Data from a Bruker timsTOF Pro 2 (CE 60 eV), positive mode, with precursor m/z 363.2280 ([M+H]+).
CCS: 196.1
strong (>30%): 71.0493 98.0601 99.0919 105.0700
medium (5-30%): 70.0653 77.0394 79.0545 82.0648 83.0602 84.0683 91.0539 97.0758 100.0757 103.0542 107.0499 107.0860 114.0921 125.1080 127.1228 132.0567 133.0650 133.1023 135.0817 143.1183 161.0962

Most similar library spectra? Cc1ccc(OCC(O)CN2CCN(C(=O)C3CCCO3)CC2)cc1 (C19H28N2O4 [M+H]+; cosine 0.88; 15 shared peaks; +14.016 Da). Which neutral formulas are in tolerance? C20H30N2O4 (+0.5 ppm), C15H30F4N2O3 (+4.1 ppm), C19H33F2O2P (+5.8 ppm); 31 CHNOPSFCl formulas within 10 ppm. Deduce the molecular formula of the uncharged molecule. C20H30N2O4. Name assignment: 1-(4-ethylphenoxy)-3-[4-(oxolane-2-carbonyl)piperazin-1-yl]propan-2-ol. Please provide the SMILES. O(CC(O)CN1CCN(C(=O)C2CCCO2)CC1)c1ccc(CC)cc1.
